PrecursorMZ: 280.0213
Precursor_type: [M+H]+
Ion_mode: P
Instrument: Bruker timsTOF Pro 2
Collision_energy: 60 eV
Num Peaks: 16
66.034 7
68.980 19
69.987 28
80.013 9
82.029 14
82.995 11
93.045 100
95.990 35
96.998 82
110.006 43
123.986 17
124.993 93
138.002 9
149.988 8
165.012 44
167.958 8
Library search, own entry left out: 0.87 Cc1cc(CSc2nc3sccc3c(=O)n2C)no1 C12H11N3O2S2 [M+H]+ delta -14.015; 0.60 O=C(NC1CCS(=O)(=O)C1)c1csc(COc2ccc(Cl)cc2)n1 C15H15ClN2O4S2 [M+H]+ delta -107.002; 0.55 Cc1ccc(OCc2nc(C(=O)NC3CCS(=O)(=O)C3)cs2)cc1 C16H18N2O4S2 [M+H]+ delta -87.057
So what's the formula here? C11H9N3O2S2
Substructure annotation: thioether; thiophene; pyrimidine
Best-matching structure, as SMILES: c1cc(CSc2nc3sccc3c(=O)n2C)no1
